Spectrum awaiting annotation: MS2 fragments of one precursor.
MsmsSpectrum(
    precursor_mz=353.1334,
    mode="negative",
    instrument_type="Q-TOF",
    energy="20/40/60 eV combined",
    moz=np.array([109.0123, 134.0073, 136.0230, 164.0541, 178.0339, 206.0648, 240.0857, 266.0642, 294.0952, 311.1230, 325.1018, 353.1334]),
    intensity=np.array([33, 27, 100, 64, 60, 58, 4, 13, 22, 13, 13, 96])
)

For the [M-H]- case the neutral comes to 353.1334 + 1.0073 = 354.1407 Da.
Only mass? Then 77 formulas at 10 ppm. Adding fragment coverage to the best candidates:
C20H22N2O2S +1.3 ppm, 100%
C10H20F2N8O2S +2.5 ppm, 100%
C15H22F4N2OS +5.0 ppm, 99%
Tied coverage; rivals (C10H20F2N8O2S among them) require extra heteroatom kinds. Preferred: C20H22N2O2S, +1.3 ppm, RDBE 11.
The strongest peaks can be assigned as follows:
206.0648 C11H12NOS-, loss of C9H9NO
178.0339 C9H8NOS-, loss of C11H13NO
164.0541 C9H10NS-, loss of C11H11NO2
136.0230 C7H6NS-, loss of C13H15NO2
109.0123 C6H5S-, loss of C14H16N2O2
Answer: C20H22N2O2S, C(=O)(CC(NC(C)=O)c1ccccc1)NC1CCSc2ccccc21
